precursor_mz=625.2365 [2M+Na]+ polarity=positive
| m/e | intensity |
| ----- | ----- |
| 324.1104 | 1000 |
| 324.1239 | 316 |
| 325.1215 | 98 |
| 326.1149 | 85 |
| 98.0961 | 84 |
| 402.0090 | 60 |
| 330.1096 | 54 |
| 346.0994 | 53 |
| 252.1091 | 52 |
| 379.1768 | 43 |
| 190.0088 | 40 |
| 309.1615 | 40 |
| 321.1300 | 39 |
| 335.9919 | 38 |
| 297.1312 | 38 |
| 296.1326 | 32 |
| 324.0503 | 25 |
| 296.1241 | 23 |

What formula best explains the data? C16H19N3OS. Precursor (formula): C32H38N6NaO2S2+. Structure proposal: Cc1ncsc1CNC(=O)NC1CCc2ccccc2C1. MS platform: Bruker timsTOF Pro 2. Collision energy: 20/40/60 eV combined. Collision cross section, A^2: 242.0.
